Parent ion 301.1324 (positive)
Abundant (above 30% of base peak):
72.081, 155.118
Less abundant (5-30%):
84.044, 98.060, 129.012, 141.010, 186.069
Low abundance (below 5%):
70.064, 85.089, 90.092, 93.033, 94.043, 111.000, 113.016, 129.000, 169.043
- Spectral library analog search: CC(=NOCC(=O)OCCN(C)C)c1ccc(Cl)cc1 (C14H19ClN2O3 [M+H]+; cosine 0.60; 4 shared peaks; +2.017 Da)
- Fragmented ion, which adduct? [M+H]+
- Which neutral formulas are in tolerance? C11H24O7S (+2.8 ppm), C14H21ClN2O3 (+3.5 ppm), C17H17FN2O2 (-7.6 ppm), C8H19F2N6O2P (-8.0 ppm); 37 CHNOPSFCl formulas within 10 ppm
- MolecularFormula: C14H21ClN2O3
- Any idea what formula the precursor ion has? C14H22ClN2O3+
- Can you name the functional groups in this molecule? alcohol, urea, benzene ring, aryl chloride
- Identify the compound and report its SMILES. CC(CNC(=O)NCC(C)(C)O)Oc1cccc(Cl)c1
- MS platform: Bruker timsTOF Pro 2
- Collision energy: 40 eV
